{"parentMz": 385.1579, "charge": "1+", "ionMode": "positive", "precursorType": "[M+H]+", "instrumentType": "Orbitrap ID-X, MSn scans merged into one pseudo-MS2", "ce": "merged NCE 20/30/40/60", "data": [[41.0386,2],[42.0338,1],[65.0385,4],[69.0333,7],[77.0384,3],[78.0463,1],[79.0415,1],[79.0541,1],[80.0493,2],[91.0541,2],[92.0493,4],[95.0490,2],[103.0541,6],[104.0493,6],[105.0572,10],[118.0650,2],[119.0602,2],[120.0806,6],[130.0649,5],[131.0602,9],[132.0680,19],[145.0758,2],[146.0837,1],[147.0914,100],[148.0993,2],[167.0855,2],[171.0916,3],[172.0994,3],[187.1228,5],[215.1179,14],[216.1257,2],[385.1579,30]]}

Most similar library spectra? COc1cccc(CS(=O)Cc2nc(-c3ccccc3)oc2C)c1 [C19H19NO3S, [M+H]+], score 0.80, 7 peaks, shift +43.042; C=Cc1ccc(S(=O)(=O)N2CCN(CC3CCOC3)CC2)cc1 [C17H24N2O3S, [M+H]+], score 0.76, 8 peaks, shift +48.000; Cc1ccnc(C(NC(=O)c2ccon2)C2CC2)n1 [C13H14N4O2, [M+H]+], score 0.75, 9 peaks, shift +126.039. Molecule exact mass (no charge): 384.1508. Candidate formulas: C21H24N2O3S (-0.4 ppm), C18H28ClF3OS (+1.2 ppm), C24H20F4 (+1.3 ppm), C18H22F2N2O5 (+2.5 ppm); 55 CHNOPSFCl formulas within 5 ppm. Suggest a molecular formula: C21H24N2O3S. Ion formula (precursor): C21H25N2O3S+. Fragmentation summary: 215.1179 C13H15N2O+, 147.0914 C9H11N2+, 105.0572 C7H7N+. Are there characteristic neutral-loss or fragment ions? 77.0384 = phenyl. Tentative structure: c1(S(=O)(=O)Nc2ccc3c(c2)CCCN3C(=O)C2CC2)ccc(C)c(C)c1.
